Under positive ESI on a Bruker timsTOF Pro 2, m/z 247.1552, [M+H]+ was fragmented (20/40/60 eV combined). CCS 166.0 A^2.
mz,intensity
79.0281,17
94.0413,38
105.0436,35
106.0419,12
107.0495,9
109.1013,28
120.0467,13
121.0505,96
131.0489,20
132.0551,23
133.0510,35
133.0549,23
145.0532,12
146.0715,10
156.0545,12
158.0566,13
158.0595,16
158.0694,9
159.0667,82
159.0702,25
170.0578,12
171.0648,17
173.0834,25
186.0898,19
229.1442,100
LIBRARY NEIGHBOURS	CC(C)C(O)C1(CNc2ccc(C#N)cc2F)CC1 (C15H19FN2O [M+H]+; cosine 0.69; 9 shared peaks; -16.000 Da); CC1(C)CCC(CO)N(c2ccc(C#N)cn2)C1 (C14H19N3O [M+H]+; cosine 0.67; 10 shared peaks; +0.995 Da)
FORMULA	C13H18N4O
PRECURSOR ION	C13H19N4O+
GROUPS	alcohol; nitrile
SMILES	CC(C)C(O)C1(CNc2cnc(C#N)cn2)CC1
NAME	5-({[1-(1-hydroxy-2-methylpropyl)cyclopropyl]methyl}amino)pyrazine-2-carbonitrile
